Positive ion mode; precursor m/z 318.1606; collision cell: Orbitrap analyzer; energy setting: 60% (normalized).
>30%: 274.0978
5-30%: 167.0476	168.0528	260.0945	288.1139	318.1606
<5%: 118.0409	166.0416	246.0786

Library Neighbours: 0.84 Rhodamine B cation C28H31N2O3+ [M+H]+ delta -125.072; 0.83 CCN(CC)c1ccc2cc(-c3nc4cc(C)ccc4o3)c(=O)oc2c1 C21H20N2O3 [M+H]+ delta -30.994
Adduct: [M]+
Formula: C20H20N3O+
Precursor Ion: C20H20N3O+
Fragments: 288.1139 C18H14N3O+, 274.0978 C17H12N3O+, 260.0945 C17H12N2O+
Class: Organoheterocyclic compounds > Benzoxazines > Phenoxazines
Smiles: CC[N+](CC)=c1ccc2nc3c(cc(N)c4ccccc43)oc-2c1
Name: nile blue(1+)
